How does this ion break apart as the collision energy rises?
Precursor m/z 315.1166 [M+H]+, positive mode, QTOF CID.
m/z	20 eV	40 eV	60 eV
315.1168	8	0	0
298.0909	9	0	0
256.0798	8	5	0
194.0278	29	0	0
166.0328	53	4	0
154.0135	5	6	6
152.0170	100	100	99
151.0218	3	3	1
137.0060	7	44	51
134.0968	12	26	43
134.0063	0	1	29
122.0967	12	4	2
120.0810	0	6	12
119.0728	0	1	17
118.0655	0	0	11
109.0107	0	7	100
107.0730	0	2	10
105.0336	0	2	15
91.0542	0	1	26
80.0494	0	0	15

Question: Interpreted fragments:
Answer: 194.0278 C9H8NO2S+, 166.0328 C8H8NOS+, 137.0060 C7H5OS+, 134.0063 C7H4NS+, 122.0967 C8H12N+, 120.0810 C8H10N+, 119.0728 C8H9N+, 118.0655 C8H8N+
Question: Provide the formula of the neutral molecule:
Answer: C17H18N2O2S
Question: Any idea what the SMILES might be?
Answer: NC(=O)CSc1ccccc1C(=O)N(C)c1cccc(C)c1
